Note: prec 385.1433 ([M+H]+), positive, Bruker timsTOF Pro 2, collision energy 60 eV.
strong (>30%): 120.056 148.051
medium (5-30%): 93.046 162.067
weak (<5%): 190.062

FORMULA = C20H21ClN4O2
SMILES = c1cc(Cl)ccc1C1CCN(C(=O)c2nc(-c3cnn(C)c3)oc2C)CC1
